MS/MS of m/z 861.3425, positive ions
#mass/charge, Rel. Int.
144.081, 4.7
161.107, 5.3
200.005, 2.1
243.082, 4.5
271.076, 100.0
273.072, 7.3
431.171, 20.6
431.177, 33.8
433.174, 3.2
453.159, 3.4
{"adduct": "[2M+H]+", "formula": "C21H26N4O4S", "fragments": "161.107 C10H13N2+; 144.081 C10H10N+", "smiles": "CCN(CC)S(=O)(=O)c1ccc(=O)n(CC(=O)NCCc2c[nH]c3ccccc23)c1", "instrument": "Bruker timsTOF Pro 2", "collision_energy": "20/40/60 eV combined", "ccs": "271.4"}
